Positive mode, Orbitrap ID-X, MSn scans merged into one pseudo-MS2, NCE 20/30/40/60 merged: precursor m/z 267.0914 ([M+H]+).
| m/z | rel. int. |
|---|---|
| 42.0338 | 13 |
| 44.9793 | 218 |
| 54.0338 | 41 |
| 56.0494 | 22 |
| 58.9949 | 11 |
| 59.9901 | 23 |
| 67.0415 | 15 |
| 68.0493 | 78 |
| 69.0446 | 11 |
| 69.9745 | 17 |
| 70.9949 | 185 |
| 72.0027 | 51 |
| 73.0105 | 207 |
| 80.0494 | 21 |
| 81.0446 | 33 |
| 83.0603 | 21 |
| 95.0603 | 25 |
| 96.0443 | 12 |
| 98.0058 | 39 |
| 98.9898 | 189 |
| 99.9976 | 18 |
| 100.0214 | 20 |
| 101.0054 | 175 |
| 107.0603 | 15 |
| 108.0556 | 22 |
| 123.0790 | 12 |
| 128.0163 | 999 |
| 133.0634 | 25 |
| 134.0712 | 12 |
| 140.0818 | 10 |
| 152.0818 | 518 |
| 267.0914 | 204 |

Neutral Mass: 266.0837
Candidate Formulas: C9H8F2N8 (+0.5 ppm), C11H14N4O2S (+1.4 ppm), C6H9F3N8O (-3.8 ppm); 12 CHNOPSFCl formulas within 5 ppm
Formula: C11H14N4O2S
Name: (2-{[(3-methoxy-1,2-thiazol-4-yl)methyl](methyl)amino}pyrimidin-4-yl)methanol
Smiles: COc1nscc1CN(C)c1nccc(CO)n1
